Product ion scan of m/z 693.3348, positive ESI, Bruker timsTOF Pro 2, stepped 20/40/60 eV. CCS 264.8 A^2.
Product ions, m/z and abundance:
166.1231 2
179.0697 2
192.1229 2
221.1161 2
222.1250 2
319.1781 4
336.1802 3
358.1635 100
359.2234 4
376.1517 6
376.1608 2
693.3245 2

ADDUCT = [2M+Na]+
NEUTRAL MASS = 335.1733
FORMULA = C18H25NO5
FRAGMENTS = 358.1635 C18H25NNaO5+
GROUPS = carboxylic acid, amide, benzene ring, pyrrolidine
SMILES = CCCOc1ccc(C(=O)N2CCC(C(=O)O)C2)cc1OCCC
